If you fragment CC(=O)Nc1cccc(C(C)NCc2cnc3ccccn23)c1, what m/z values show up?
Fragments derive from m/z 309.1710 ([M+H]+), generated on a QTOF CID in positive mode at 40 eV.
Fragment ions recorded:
strong (>30%): 119.0612 [C7H7N2+]
medium (5-30%): 120.0813 [C8H10N+] 131.0609 [C8H7N2+] 162.0919 [C10H12NO+]
weak (<5%): 78.0345
CCS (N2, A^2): 164.8
